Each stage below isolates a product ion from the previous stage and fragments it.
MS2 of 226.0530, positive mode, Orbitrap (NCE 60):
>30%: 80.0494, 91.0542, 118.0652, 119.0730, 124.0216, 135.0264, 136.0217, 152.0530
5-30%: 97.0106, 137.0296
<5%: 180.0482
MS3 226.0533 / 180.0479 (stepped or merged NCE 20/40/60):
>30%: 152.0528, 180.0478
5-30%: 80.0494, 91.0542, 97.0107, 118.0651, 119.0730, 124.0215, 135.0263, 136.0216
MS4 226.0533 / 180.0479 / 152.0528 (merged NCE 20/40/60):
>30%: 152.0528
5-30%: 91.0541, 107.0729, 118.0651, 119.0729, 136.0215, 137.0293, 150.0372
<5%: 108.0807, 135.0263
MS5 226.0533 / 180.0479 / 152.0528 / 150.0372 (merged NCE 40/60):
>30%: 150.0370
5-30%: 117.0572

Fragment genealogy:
C10H12NO3S+, minus CH2O2 gives C9H10NOS+, minus CO gives C8H10NS+, minus H2 gives C8H8NS+
adduct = [M+H]+
formula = C10H11NO3S
smiles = N1(CC(=O)O)C(=O)CCCc2sccc21
name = 2-{5-oxo-4H,5H,6H,7H,8H-thieno[3,2-b]azepin-4-yl}acetic acid
